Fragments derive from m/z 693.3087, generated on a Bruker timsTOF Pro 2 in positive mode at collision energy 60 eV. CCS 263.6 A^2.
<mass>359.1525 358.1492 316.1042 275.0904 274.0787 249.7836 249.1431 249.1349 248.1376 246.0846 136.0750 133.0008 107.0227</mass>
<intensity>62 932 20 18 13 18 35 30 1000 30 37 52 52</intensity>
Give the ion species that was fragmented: [2M+Na]+
Neutral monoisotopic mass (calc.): 335.1594
Which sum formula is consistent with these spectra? C15H21N5O4
Degrees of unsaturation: 8
Proposed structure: o1nc(C(C)C)nc1C(NC(=O)Nc1ccon1)C1CCOCC1
Name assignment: 1-[(oxan-4-yl)[3-(propan-2-yl)-1,2,4-oxadiazol-5-yl]methyl]-3-(1,2-oxazol-3-yl)urea
